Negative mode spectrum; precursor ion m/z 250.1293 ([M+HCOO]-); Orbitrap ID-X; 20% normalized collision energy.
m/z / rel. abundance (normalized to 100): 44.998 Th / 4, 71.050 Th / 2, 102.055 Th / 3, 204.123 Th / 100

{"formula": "C9H19NO4", "class": "Fatty Acyls / Fatty amides", "groups": "amide, alcohol", "smiles": "CC(C)(CO)C(O)C(=O)NCCCO"}
